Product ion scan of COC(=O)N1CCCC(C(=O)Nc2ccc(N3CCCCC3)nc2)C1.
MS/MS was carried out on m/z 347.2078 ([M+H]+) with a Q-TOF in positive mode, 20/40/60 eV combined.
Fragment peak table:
-----
84.0818:4
142.0869:18
176.1191:11
178.1346:18
190.1348:4
204.1140:9
315.1822:17
347.2097:100
-----
Collision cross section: 187.9
